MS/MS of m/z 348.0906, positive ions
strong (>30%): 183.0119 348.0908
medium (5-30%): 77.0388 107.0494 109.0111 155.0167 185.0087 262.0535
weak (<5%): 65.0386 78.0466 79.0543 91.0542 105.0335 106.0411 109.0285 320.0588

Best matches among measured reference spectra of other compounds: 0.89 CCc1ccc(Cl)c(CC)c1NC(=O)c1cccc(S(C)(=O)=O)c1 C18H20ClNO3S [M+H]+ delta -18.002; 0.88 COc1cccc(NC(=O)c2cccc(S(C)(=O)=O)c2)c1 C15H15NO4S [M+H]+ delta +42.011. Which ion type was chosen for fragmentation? [M+H]+. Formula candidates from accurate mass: C17H17NO5S (+1.7 ppm), C11H17ClF3N3O4 (-7.6 ppm), C15H16F3NO3S (+8.7 ppm); 86 CHNOPSFCl formulas within 10 ppm. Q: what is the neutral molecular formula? C17H17NO5S. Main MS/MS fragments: 183.0119 C8H7O3S+; 155.0167 C7H7O2S+; 77.0388 C6H5+. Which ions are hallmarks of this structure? 105.0335 = benzoyl; 77.0388 = phenyl. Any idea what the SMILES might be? CS(=O)(=O)c1cccc(C(=O)Nc2ccc3c(c2)OCCCO3)c1. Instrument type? Bruker timsTOF Pro 2. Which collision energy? stepped 20/40/60 eV. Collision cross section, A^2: 188.5.
